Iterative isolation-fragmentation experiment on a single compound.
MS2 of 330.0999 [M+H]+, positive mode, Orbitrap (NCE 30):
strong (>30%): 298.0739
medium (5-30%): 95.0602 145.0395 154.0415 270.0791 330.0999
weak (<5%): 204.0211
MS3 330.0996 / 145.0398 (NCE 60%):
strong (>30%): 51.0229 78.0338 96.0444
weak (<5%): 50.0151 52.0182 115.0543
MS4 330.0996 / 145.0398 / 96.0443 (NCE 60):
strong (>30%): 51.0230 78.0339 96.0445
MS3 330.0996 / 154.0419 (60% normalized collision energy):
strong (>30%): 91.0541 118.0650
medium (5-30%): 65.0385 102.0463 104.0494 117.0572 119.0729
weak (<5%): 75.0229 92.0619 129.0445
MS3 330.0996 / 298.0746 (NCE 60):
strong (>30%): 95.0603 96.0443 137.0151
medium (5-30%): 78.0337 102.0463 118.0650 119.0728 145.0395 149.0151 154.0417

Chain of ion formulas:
C17H17ClN3O2+, minus C9H12ClNO gives C8H5N2O+
C17H17ClN3O2+, minus C9H8N2O2 gives C8H9ClN+
C17H17ClN3O2+, minus CH4O gives C16H13ClN3O+
1. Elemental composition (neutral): C17H16ClN3O2
2. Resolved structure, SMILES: COC(CNc1cc(=O)n2ccccc2n1)c1ccccc1Cl
